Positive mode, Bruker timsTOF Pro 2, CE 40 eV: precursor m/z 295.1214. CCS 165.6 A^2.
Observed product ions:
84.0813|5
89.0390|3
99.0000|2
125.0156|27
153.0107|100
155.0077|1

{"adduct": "[M+H]+", "neutral_mass": "294.1135", "fragments": "153.0107 C8H6ClO+; 125.0156 C7H6Cl+; 89.0390 C7H5+; 84.0813 C5H10N+", "formula": "C15H19ClN2O2", "name": "2-chloro-N,4-dimethyl-N-(2-oxoazepan-3-yl)benzamide", "smiles": "O=C(c1ccc(C)cc1Cl)N(C)C1CCCCNC1=O"}
